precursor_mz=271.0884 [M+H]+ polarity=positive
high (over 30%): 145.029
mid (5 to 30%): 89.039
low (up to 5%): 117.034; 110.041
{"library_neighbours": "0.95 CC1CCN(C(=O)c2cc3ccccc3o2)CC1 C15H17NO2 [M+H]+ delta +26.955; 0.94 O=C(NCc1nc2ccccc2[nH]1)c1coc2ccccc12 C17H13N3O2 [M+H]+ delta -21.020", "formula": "C15H11FN2O2", "fragments": "145.029 C9H5O2+; 110.041 C6H5FN+; 89.039 C7H5+", "smiles": "O=C(NCc1ncccc1F)c1coc2ccccc12", "instrument": "Bruker timsTOF Pro 2", "collision_energy": "40 eV", "ccs": "159.1"}
